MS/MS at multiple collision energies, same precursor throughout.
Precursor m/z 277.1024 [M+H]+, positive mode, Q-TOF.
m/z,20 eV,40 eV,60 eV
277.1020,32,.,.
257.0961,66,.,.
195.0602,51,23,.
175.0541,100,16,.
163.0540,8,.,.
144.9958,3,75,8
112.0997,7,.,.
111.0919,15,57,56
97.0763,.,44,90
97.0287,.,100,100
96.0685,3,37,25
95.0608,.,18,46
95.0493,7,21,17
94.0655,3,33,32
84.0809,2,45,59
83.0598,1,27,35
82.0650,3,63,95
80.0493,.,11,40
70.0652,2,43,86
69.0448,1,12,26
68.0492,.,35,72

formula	C11H17FN2O3S
smiles	Cc1ccc(S(=O)(=O)N2CCNCC(C)(F)C2)o1
